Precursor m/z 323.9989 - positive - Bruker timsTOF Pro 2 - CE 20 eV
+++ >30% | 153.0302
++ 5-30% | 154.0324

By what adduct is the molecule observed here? [M+H]+
What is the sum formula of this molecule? C12H10BrN3O3
Structure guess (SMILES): Cn1cc(C(=O)Nc2cccc(Br)c2)c(=O)[nH]c1=O
